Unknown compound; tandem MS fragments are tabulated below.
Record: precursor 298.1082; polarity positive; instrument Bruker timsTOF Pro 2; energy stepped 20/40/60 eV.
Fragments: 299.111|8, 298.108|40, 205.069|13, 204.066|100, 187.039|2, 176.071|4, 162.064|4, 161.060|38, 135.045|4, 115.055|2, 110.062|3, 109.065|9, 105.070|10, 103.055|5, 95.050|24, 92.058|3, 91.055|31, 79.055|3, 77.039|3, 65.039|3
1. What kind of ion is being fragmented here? [M+H]+
2. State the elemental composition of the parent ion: C17H16NO4+
3. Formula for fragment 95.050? C6H7O+
4. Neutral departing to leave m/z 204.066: C6H6O
5. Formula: C17H15NO4
6. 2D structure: Cc1ccc2oc(C(=O)NC(C)c3ccco3)cc(=O)c2c1
